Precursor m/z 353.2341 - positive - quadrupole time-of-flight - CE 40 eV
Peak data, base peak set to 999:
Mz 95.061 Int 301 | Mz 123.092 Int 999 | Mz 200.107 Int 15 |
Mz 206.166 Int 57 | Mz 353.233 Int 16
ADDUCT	[M+H]+
NEUTRAL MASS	352.2263
PRECURSOR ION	C21H29N4O+
FRAGMENTS	206.166 C12H20N3+, 123.092 C7H11N2+, 95.061 C5H7N2+
FORMULA	C21H28N4O
SMILES	CCn1cc(CCN2CCC(c3c[nH]c4ccc(OC)cc34)CC2)cn1
